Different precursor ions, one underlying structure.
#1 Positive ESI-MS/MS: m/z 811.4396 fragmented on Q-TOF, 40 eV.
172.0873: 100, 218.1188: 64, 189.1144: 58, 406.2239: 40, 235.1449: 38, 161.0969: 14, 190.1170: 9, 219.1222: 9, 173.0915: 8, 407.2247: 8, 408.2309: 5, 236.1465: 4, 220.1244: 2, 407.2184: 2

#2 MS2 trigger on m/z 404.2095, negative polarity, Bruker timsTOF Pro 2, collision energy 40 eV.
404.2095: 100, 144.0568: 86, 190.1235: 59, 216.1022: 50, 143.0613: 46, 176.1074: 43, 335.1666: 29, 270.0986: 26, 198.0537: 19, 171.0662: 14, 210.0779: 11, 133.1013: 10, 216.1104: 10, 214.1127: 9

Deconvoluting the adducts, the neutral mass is 405.2162 from 811.4396 as [2M+H]+; 405.2168 from 404.2095 as [M-H]-.
What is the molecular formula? C23H27N5O2
Product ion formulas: from the [M-H]- precursor, 216.1022 C13H14NO2-; 190.1235 C12H16NO-; 176.1074 C11H14NO-; 144.0568 C8H6N3-; 143.0613 C9H7N2-
Structure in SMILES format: CC(NC(=O)CNC(=O)c1ccc(C(C)(C)C)cc1)c1ccc(-n2cncn2)cc1
